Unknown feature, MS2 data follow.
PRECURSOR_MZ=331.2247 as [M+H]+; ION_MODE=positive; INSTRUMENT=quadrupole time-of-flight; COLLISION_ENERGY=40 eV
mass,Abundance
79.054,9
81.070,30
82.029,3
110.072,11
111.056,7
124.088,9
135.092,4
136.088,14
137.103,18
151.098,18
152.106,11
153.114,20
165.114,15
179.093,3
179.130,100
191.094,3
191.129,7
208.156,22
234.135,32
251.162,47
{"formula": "C17H26N6O", "smiles": "CCc1nnc2n1CCN(C1CN(C(=O)NC3C=CCCC3)C1)C2"}
